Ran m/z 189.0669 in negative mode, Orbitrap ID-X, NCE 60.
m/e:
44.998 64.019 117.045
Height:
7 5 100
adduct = [M-H]-
candidate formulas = C10H10N2O2 (-0.3 ppm), C5H11ClN6 (+4.2 ppm)
formula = C10H10N2O2
precursor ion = C10H9N2O2-
smiles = CC(C(=O)O)n1cnc2ccccc21
